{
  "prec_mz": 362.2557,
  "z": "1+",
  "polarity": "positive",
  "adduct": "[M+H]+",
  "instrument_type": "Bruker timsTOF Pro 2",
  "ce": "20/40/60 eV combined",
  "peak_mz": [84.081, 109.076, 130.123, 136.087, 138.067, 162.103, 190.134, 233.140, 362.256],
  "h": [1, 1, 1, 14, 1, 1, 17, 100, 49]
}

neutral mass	361.2478
precursor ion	C19H32N5O2+
formula	C19H31N5O2
groups	aniline nitrogen, urea, piperidine, pyrrolidine, pyrimidine
smiles	CCOCC1CCN(C(=O)NC2CCN(c3cc(C)nc(C)n3)CC2)C1
